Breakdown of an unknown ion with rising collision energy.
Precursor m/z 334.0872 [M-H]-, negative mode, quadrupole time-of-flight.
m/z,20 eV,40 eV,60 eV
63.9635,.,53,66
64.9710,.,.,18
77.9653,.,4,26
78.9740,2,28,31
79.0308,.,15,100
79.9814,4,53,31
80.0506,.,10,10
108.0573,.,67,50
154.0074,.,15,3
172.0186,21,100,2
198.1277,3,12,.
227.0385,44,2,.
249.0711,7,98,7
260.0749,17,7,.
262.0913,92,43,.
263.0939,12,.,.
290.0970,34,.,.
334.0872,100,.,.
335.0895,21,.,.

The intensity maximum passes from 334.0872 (C15H16N3O4S-) at low energy to 79.0308 (C4H3N2-) at high energy.
{"fragments": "290.0970 C14H16N3O2S-, 227.0385 C10H11O4S-, 172.0186 C5H6N3O2S-, 154.0074 C5H4N3OS-, 108.0573 C5H6N3-, 79.9814 H2NO2S-, 79.0308 C4H3N2-, 78.9740 HNO2S-", "formula": "C15H17N3O4S", "smiles": "S(=O)(=O)(NCc1cccnn1)c1cc(C(=O)O)ccc1C(C)C", "name": "4-(propan-2-yl)-3-{[(pyridazin-3-yl)methyl]sulfamoyl}benzoic acid"}
